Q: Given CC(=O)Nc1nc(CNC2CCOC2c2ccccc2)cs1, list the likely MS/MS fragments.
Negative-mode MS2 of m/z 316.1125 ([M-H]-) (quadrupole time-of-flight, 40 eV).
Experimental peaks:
over 30%:
83.0241, 240.1138
5 to 30%:
94.0405, 107.0240, 111.0021 [C4H3N2S-], 126.0127 [C4H4N3S-], 136.0515, 141.0118 [C5H5N2OS-], 154.0215 [C6H6N2OS-], 195.0800, 210.1039, 274.1015 [C14H16N3OS-], 316.1131 [C16H18N3O2S-]
up to 5%:
106.0400, 112.0088 [C4H4N2S-], 128.0281 [C4H6N3S-], 132.0573, 145.0662 [C10H9O-], 181.0635, 273.0907
CCS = 175.5
